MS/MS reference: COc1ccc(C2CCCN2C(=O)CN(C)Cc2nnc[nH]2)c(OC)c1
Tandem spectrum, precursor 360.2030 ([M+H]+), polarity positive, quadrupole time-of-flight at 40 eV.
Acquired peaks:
[82.0409,11]
[125.0828,100]
[151.0761,3]
[191.1076,5]
